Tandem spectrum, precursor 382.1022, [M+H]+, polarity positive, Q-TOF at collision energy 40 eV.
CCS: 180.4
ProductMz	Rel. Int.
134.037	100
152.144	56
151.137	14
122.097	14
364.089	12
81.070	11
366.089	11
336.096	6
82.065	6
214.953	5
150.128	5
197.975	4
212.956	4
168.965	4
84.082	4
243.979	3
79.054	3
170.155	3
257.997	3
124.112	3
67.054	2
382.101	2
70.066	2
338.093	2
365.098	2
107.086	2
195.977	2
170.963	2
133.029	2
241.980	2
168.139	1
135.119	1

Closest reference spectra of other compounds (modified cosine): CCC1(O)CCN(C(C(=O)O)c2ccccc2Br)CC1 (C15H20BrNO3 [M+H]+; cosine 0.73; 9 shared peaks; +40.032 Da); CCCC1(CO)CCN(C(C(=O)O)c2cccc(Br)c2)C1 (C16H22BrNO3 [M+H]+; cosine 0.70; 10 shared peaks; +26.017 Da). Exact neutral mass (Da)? 381.0940. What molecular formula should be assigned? C18H24BrNO3. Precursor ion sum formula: C18H25BrNO3+. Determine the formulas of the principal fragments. 364.089 C18H23BrNO2+, 152.144 C10H18N+, 151.137 C10H17N+, 134.037 C8H6O2+, 122.097 C8H12N+. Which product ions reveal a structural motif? 84.082 = tetrahydropyridinium (piperidine type). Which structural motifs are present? carboxylic acid, alcohol, tertiary amine, benzene ring, piperidine, aryl bromide. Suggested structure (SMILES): c1cccc(C(C(=O)O)N2CCC(O)C(C3CCCC3)C2)c1Br.
